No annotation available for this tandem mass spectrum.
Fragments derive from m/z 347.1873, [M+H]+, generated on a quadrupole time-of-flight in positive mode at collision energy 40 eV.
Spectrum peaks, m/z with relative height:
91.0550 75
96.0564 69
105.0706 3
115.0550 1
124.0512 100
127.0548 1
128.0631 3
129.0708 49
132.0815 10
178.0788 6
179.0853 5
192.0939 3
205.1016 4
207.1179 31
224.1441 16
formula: C21H22N4O
smiles: c1ccccc1CC1c2ccccc2CCN1C(=O)CCc1nnc[nH]1
